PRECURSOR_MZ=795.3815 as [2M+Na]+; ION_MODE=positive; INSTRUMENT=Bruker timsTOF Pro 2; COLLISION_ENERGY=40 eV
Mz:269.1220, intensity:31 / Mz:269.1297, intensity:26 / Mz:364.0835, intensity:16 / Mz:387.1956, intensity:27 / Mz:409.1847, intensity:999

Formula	C20H26N4O4
Fragments	409.1847 C20H26N4NaO4+
Smiles	COc1ccnc(C(=O)NC2(c3noc(C4CCCO4)n3)CCCCCC2)c1
